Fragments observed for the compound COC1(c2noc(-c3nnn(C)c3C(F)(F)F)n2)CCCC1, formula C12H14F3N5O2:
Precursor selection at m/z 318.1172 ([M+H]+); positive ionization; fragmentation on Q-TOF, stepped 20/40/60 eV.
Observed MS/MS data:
LOW (<5%) at m/z 65.0397 / 96.0070 [C4H2NO2+] / 117.0254 [C4H3F2N2+] / 121.0765 [C7H9N2+] / 122.0220 / 196.0338 / 318.1186 [C12H15F3N5O2+].
MID (5-30%) at m/z 67.0550 [C5H7+] / 68.9958 [CF3+] / 94.0654 / 137.0329 / 138.0179 / 150.0168 / 227.0796 / 230.0911 / 258.0862.
HIGH (>30%) at m/z 99.0813 [C6H11O+] / 110.0218 / 178.0229 / 286.0924 [C11H11F3N5O+].
CCS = 232.1
